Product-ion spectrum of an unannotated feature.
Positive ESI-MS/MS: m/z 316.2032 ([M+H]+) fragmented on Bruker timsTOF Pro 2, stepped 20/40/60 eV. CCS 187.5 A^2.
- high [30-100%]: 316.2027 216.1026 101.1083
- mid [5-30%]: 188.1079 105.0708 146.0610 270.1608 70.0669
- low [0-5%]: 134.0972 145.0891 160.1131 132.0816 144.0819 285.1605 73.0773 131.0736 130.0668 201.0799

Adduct [M+H]+ -> M = 316.2032 - 1.0073 = 315.1959 Da
There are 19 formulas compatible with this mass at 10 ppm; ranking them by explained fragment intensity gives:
C18H25N3O2 +4.0 ppm, 95%
C11H22FN9O +8.8 ppm, 89%
C13H26ClN7 +6.7 ppm, 85%
C18H25N3O2 accounts for m/z 201.0799 as C12H11NO2+, something the runner-up C11H22FN9O cannot do.
Top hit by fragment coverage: C18H25N3O2 [+4.0 ppm, RDBE 8]
Key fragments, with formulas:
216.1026 C13H14NO2+, loss of C5H12N2
188.1079 C12H14NO+, loss of C6H12N2O
146.0610 C9H8NO+, loss of C9H18N2O
105.0708 C8H9+, loss of C10H17N3O2
101.1083 C5H13N2+, loss of C13H13NO2
Interpreted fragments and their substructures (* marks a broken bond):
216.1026 *C(=O)C1CCN(c2ccc(C)c(C)c2)C1=O
188.1079 *C1CCN(c2ccc(C)c(C)c2)C1=O
146.0610 *C(=O)N(*)c1ccc(C)c(C)c1
105.0708 *c1ccc(C)c(C)c1
Result: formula C18H25N3O2, SMILES Cc1ccc(N2CCC(C(=O)N(C)C3CCNC3)C2=O)cc1C
